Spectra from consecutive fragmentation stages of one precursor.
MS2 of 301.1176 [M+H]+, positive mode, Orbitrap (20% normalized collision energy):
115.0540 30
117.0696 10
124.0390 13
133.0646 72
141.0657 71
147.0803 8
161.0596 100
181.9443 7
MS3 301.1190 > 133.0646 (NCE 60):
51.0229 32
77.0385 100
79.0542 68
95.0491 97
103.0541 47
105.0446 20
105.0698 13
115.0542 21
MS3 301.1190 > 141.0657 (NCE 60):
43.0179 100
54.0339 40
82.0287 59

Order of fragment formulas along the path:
C16H17N2O4+ -(C7H8N2O3)-> C9H9O+
C16H17N2O4+ -(C10H8O2)-> C6H9N2O2+
Anyone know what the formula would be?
C16H16N2O4
Best-matching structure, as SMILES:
Cc1noc(C)c1C(=O)NC1(C(=O)O)CCc2ccccc21
